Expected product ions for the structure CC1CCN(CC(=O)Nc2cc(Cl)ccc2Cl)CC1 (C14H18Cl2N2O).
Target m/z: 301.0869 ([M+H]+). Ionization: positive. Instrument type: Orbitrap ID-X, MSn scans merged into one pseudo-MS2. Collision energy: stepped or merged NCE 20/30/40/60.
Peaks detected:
112.1118 100 C7H14N+
301.0869 56 C14H19Cl2N2O+
70.0649 25 C4H8N+
69.0697 18 C5H9+
44.0494 14 C2H6N+
41.0386 14 C3H5+
42.0338 11 C2H4N+
55.0542 9 C4H7+
171.0664 2
